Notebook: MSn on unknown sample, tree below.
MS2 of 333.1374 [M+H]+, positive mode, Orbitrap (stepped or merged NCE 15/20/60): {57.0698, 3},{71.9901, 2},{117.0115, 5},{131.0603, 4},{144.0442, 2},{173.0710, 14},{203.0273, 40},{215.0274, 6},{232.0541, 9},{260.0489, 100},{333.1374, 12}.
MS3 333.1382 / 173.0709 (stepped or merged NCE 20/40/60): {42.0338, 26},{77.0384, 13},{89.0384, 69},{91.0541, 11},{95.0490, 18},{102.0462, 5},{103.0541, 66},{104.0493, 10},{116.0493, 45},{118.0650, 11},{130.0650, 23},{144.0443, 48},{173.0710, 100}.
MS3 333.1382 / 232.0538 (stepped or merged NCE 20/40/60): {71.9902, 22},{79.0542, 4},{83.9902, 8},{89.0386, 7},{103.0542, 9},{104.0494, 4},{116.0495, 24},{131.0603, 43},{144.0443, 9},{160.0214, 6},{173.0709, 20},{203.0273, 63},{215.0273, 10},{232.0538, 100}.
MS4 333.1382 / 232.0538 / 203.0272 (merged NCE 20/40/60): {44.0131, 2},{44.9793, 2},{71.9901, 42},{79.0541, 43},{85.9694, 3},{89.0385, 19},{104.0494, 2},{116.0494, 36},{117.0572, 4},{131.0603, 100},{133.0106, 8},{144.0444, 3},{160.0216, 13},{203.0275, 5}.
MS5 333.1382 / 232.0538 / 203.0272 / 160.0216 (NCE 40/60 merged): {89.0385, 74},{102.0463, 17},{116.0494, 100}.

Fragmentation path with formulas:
C16H21N4O2S+, minus C6H12N2OS gives C10H9N2O+
C16H21N4O2S+, minus C5H11NO gives C11H10N3OS+, minus CH3N gives C10H7N2OS+, minus CHNO gives C9H6NS+
Formula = C16H20N4O2S
Smiles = CC(C)(C)NC(=O)CSc1nc(=O)c(-c2ccccc2)c(N)[nH]1
